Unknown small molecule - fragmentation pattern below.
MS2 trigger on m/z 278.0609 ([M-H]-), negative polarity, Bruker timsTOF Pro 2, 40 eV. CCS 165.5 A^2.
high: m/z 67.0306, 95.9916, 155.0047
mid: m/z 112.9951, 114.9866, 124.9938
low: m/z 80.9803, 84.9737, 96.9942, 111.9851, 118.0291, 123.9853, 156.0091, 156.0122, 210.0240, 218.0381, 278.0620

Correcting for [M-H]-, the parent compound comes out at 278.0609 + 1.0073 = 279.0682 Da.
Note: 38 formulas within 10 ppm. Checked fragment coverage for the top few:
C12H13N3O3S +1.5 ppm, 100%
C9H14FN3O4S -2.6 ppm, 99%
C10H18NO4PS -4.4 ppm, 83%
C7H14ClN7OS +4.5 ppm, 99%
Top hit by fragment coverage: C12H13N3O3S [+1.5 ppm, RDBE 8]
Explaining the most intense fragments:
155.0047 C6H5NO2S-, loss of C6H7N2O
124.9938 C5H3NOS-, loss of C7H9N2O2
112.9951 C4H3NOS-, loss of C8H9N2O2
95.9916 C4H2NS-, loss of C8H10N2O3
67.0306 C3H3N2-, loss of C9H9NO3S
Rough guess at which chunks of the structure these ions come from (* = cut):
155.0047 *Nc1cc(C(=O)OC)cs1
95.9916 *Nc1cc(*)cs1
67.0306 *n1cccn1
Formula C12H13N3O3S - structure COC(=O)c1csc(NC(=O)CCn2cccn2)c1.
